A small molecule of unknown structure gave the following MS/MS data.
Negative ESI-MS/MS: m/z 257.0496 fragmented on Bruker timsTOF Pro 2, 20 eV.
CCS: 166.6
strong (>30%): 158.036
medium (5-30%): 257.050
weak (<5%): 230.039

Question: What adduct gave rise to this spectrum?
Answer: [M-H]-
Question: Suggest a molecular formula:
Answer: C12H10N4OS
Question: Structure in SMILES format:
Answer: Cc1ncsc1C(=O)Nc1nc2ccccc2[nH]1
Question: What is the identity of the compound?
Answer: N-(1H-1,3-benzodiazol-2-yl)-4-methyl-1,3-thiazole-5-carboxamide
